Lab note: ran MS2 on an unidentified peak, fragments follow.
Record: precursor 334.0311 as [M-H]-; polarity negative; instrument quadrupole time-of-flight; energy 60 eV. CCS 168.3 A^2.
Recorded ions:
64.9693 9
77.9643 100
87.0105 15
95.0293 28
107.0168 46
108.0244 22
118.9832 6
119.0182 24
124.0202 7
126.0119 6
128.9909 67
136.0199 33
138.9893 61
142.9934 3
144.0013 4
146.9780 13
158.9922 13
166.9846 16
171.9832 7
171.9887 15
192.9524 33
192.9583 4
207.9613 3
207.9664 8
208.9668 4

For [M-H]- the neutral molecule weighs 334.0311 + 1.0073 = 335.0384.
Of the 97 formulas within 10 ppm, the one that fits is C13H15ClFNO4S (-3.2 ppm, RDBE 6).
Fragment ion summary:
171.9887 C6H3FNO2S-, loss of C7H11ClO2
166.9846 C7H2FNOS-, loss of C6H12ClO3
158.9922 C6H4FO2S-, loss of C7H10ClNO2
128.9909 C6H3ClF-, loss of C7H11NO4S
119.0182 C4H7O2S-, loss of C9H7ClFNO2
95.0293 C6H4F-, loss of C7H10ClNO4S
77.9643 NO2S-, loss of C13H14ClFO2
Which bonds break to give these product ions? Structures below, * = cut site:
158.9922 *c1cc(F)ccc1S(*)(=O)=O
128.9909 *c1ccc(F)cc1Cl
95.0293 *c1ccc(F)cc1*
Everything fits CCC1C(C(=O)O)CCN1S(=O)(=O)c1ccc(F)cc1Cl, a C13H15ClFNO4S molecule.
